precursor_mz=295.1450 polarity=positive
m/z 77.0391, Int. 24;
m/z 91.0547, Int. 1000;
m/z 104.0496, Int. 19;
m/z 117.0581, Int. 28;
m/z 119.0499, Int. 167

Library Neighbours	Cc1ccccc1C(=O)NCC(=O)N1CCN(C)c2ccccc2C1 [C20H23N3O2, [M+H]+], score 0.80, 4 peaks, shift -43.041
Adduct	[M+H]+
Formula	C18H18N2O2
Fragments	119.0499 C8H7O+, 91.0547 C7H7+
Rdbe	11
Groups	amide; lactam; benzene ring
Smiles	Cc1cccc(C(=O)NC2CCN(c3ccccc3)C2=O)c1
Instrument	Bruker timsTOF Pro 2
Collision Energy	60 eV
Ccs	174.2
